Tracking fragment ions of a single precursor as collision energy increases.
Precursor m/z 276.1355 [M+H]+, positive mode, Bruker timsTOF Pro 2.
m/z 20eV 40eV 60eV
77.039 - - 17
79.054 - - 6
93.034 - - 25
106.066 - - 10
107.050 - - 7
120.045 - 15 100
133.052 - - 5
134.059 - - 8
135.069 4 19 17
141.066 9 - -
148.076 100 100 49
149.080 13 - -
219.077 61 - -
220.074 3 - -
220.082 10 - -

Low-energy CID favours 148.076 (C9H10NO+), whereas high-energy CID favours 120.045 (C7H6NO+).
{"fragments": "219.077 C11H11N2O3+; 148.076 C9H10NO+; 135.069 C8H9NO+; 120.045 C7H6NO+; 106.066 C7H8N+; 93.034 C6H5O+; 77.039 C6H5+", "formula": "C14H17N3O3", "smiles": "c12ccccc1OCCN2CC(=O)NC(=O)NCC=C"}
